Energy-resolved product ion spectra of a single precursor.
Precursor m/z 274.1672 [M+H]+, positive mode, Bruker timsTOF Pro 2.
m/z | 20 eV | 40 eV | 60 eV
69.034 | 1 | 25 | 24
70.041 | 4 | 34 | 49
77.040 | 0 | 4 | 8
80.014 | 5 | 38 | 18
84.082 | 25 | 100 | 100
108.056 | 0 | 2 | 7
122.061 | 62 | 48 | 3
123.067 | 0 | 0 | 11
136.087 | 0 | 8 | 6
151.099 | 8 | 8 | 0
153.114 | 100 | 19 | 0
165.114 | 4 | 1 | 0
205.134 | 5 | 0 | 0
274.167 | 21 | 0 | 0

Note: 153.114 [C7H13N4+] is the top peak at low CE, replaced by 84.082 [C5H10N+] once the energy is high.
Question: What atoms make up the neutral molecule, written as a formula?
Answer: C14H19N5O
Question: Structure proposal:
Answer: C1CCCC(c2nc[nH]n2)N1Cc1cnoc1C1CC1
Question: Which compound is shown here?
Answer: 1-[(5-cyclopropyl-1,2-oxazol-4-yl)methyl]-2-(1H-1,2,4-triazol-3-yl)piperidine
